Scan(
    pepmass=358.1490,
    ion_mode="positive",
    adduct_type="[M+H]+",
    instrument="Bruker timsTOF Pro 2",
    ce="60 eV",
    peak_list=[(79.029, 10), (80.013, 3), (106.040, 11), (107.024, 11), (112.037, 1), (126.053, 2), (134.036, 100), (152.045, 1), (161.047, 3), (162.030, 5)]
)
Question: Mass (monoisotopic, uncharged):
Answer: 357.1413
Question: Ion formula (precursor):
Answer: C15H19F3N5O2+
Question: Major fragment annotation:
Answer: 162.030 C7H4N3O2+; 106.040 C5H4N3+
Question: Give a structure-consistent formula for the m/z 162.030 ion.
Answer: C7H4N3O2+
Question: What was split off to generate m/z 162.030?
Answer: C8H15F3N2
Question: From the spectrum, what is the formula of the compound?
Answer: C15H18F3N5O2
Question: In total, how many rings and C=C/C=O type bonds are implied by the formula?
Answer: 8
Question: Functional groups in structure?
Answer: amide, tertiary amine, pyridine, imidazole, trifluoromethyl
Question: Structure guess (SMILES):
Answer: CC1CN(CC(F)(F)F)CCN(C(=O)c2ccc3[nH]c(=O)[nH]c3n2)C1
Question: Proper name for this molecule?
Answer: 5-[6-methyl-4-(2,2,2-trifluoroethyl)-1,4-diazepane-1-carbonyl]-1H,2H,3H-imidazo[4,5-b]pyridin-2-one
